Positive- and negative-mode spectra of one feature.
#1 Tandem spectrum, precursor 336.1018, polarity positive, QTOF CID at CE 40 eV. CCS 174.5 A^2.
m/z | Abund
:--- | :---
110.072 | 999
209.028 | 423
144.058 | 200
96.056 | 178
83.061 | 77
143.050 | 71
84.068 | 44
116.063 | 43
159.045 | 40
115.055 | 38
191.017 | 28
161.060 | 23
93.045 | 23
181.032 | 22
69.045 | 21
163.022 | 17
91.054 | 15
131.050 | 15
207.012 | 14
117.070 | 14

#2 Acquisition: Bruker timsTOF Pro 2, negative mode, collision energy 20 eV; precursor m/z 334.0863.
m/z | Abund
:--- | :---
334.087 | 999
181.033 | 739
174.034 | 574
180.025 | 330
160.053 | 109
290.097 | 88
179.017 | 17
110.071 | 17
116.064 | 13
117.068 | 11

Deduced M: 335.0945 from 336.1018 as [M+H]+, 335.0936 from 334.0863 as [M-H]-.
Chemical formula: C15H17N3O4S
Propose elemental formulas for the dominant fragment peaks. from the [M+H]+ precursor, 209.028 C10H9O3S+; 143.050 C10H7O+; 110.072 C5H8N3+; 96.056 C4H6N3+; 83.061 C4H7N2+
Suggested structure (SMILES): CN(c1cnn(C)c1)S(=O)(=O)c1cc(C(=O)O)cc2c1CCC2
